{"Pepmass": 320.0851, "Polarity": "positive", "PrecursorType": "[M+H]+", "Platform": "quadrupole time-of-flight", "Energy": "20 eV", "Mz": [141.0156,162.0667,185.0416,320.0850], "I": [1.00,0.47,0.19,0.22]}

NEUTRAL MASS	319.0768
CANDIDATE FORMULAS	C15H11F2N3O3 (+3.1 ppm), C15H14FN3O2S (-3.9 ppm), C10H12ClF2N7O (+5.7 ppm); 67 CHNOPSFCl formulas within 10 ppm
FORMULA	C15H11F2N3O3
SMILES	c1ccc2nn(CCOC(=O)c3ccc(F)c(F)c3)c(=O)n2c1
